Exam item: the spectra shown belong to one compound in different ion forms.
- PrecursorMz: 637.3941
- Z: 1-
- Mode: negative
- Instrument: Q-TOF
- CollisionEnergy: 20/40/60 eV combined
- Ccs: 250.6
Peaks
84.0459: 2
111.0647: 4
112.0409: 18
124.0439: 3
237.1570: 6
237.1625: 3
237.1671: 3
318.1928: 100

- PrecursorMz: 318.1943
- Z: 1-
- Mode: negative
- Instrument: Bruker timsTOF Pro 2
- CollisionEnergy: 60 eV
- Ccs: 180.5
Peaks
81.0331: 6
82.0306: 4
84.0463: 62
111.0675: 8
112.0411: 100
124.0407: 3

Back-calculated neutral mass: 319.2007 from 637.3941 as [2M-H]-; 319.2016 from 318.1943 as [M-H]-.
FORMULA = C16H25N5O2
FRAGMENTS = from the [2M-H]- precursor, 318.1928 C16H24N5O2-; 112.0409 C5H6NO2-
SMILES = CC1CCC(N2CC(C(=O)N(C)Cc3nnc[nH]3)CC2=O)CC1
